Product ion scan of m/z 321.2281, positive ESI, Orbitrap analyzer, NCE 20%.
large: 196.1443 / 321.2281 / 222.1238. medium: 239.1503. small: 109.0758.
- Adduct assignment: [M+H]+
- Neutral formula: C17H28N4O2
- Assigned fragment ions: 239.1503 C11H19N4O2+; 222.1238 C11H16N3O2+; 196.1443 C10H18N3O+
- Identify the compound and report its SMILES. CC(C)c1nnc(C2CCN(C(=O)NC3CCCCC3)CC2)o1
